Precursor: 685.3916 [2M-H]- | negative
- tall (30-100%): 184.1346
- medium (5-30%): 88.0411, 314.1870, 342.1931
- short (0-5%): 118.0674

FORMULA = C18H25N5O2
PRECURSOR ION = C36H49N10O4-
SMILES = c1(CNC(=O)C(C)OC2CCCCCC2)ccc(-c2nnn[nH]2)cc1
INSTRUMENT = Bruker timsTOF Pro 2
COLLISION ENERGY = 60 eV
CCS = 263.2
